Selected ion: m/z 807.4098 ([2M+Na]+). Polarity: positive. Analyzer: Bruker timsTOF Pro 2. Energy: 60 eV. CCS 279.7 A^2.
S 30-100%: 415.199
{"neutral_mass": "392.2100", "formula": "C24H28N2O3", "fragments": "415.199 C24H28N2NaO3+"}
